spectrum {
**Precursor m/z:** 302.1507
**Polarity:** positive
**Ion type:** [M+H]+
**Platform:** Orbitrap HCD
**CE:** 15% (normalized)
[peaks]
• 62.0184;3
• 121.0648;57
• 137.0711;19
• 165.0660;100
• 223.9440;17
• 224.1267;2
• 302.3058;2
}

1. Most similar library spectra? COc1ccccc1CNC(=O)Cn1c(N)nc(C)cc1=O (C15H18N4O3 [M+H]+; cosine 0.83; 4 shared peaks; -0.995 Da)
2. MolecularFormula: C16H19N3O3
3. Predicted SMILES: COc1ccc(CNC(=O)C(C)n2nc(C)ccc2=O)cc1
